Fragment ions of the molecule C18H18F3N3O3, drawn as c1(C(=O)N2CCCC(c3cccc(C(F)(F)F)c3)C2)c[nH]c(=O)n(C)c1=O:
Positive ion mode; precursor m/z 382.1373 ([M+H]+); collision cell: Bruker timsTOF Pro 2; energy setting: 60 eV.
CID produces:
Product m/z|int|label
159.0422|1.000|C8H6F3+
68.9974|0.616|
153.0299|0.394|C6H5N2O3+
185.0578|0.386|C10H8F3+
165.0514|0.280|C10H7F2+
145.1017|0.139|C11H13+
96.0080|0.117|C4H2NO2+
230.1148|0.106|C12H15F3N+
213.0889|0.080|C12H12F3+
109.0449|0.053|C7H6F+
154.0458|0.053|
167.0668|0.048|C10H9F2+
190.1027|0.043|C12H13FN+
210.1093|0.039|C12H14F2N+
147.0611|0.037|
193.0817|0.036|C12H11F2+
CCS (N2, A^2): 182.5
